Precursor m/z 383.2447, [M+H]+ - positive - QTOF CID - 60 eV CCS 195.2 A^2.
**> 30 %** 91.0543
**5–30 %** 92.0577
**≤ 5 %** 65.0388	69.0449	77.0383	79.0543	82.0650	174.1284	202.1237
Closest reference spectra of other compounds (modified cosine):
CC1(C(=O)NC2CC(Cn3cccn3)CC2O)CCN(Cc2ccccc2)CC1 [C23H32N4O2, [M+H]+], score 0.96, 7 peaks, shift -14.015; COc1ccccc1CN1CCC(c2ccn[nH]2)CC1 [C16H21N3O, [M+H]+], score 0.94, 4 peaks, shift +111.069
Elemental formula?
C22H30N4O2
What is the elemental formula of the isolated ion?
C22H31N4O2+
Total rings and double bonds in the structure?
10
Groups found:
amide, alcohol, tertiary amine, benzene ring, piperidine, pyrazole
Predicted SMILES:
O=C(NC1CC(Cn2cccn2)CC1O)C1CCN(Cc2ccccc2)CC1
